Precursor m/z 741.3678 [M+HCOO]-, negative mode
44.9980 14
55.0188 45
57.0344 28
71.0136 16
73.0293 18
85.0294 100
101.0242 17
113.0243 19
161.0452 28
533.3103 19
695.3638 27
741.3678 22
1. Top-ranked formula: C36H56O13
2. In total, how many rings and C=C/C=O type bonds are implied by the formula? 9
3. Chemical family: Steroids and steroid derivatives / Steroid lactones
4. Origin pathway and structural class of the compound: Terpenoids > Steroids > Cardenolides
5. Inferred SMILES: COC1CC(OC2CCC3(C)C4CCC5(C)C(C6=CC(=O)OC6)CCC5(O)C4CCC3(O)C2)OC(C)C1OC1OC(CO)C(O)C(O)C1O
6. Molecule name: Periplocin
7. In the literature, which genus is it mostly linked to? Periploca
8. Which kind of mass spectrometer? Orbitrap ID-X, MSn scans merged into one pseudo-MS2
9. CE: merged NCE 20/30/40/60
